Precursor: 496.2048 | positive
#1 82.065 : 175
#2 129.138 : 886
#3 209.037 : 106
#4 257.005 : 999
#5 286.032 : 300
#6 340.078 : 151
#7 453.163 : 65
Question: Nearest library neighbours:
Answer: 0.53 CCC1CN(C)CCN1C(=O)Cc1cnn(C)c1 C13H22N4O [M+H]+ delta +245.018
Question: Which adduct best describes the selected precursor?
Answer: [M+H]+
Question: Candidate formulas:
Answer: C22H33N5O4S2 (+0.3 ppm), C27H27F2N3O4 (+1.1 ppm), C38H25N (-2.4 ppm), C22H33F3NO6P (-4.5 ppm), C22H30FN5O5S (+4.8 ppm); 146 CHNOPSFCl formulas within 5 ppm
Question: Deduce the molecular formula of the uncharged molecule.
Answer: C22H33N5O4S2
Question: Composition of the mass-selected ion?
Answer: C22H34N5O4S2+
Question: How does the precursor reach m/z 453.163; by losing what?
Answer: C2H5N
Question: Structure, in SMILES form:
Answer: CCCN1CCN(C(=O)C2CCN(S(=O)(=O)c3cc(-c4noc(CC)n4)sc3C)CC2)CC1
Question: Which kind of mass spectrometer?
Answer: Orbitrap ID-X
Question: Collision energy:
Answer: 45% (normalized)
